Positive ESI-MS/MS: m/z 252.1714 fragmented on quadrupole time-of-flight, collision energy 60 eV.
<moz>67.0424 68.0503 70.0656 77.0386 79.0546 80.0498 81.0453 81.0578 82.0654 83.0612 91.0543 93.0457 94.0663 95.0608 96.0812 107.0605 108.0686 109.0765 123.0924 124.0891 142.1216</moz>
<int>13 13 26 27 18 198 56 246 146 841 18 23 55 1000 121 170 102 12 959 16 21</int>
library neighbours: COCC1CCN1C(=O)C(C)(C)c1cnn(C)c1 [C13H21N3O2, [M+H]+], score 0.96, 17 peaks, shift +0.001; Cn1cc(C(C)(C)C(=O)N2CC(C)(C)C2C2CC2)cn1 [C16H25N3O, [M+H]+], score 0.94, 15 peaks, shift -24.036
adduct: [M+H]+
formula: C13H21N3O2
smiles: Cn1cc(C(C)(C)C(=O)N2CC(C)(CO)C2)cn1
